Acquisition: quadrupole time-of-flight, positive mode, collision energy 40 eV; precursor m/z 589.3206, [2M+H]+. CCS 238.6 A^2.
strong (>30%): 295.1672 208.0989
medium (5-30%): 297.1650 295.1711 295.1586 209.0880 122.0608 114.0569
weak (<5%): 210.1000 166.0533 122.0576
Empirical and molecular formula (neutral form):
C15H22N2O4
Assign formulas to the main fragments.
295.1672 C15H23N2O4+; 208.0989 C11H14NO3+; 122.0608 C7H8NO+; 114.0569 C5H8NO2+
SMILES:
Cc1[nH]c(C(=O)N2CCOCC2)c(C)c1C(=O)OC(C)C
